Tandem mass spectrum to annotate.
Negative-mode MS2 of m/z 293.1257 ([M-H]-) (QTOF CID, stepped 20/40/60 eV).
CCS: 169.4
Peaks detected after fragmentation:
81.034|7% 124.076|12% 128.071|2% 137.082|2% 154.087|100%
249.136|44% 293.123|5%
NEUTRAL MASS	294.1328
PRECURSOR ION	C13H17N4O4-
FRAGMENTS	249.136 C12H17N4O2-; 154.087 C8H12NO2-; 124.076 C7H10NO-; 81.034 C5H5O-
NEUTRAL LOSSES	CO2 (carbon dioxide) to 249.136
FORMULA	C13H18N4O4
RDBE	7
GROUPS	carboxylic acid, amide
SMILES	Cc1nnc2n1CC(C(=O)O)N(C(=O)C1CC(C)CO1)C2
NAME	3-methyl-7-(4-methyloxolane-2-carbonyl)-5H,6H,7H,8H-[1,2,4]triazolo[4,3-a]pyrazine-6-carboxylic acid
